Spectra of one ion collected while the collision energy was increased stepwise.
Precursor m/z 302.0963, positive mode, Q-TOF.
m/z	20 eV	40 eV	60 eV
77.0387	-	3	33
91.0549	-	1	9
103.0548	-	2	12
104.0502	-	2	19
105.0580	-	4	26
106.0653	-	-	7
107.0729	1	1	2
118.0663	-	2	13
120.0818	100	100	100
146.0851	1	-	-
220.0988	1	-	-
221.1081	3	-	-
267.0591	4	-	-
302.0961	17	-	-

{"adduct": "[M+H]+", "fragments": "120.0818 C8H10N+, 118.0663 C8H8N+, 105.0580 C7H7N+, 104.0502 C7H6N+, 103.0548 C8H7+, 77.0387 C6H5+", "formula": "C15H15N3O2S", "smiles": "CN(CC1=Nc2ccccc2S(=O)(=O)N1)c1ccccc1"}
